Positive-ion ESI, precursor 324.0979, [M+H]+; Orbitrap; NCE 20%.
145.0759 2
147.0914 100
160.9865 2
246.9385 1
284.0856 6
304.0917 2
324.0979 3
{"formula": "C15H15F2N3OS", "smiles": "Cc1ccnc(C(NC(=O)c2ccsc2C(F)F)C2CC2)n1"}
